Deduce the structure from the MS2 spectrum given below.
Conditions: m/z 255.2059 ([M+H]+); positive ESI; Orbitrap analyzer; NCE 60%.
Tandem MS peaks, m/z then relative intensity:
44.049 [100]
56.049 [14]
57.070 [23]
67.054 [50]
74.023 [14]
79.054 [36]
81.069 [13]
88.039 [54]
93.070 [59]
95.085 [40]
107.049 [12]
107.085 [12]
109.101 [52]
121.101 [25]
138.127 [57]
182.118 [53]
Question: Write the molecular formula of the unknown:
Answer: C14H26N2O2
Question: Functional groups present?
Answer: primary amine, carbamate, piperidine
Question: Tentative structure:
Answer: CC(C)(C)OC(=O)N1CCC2(CCC(N)C2)CC1
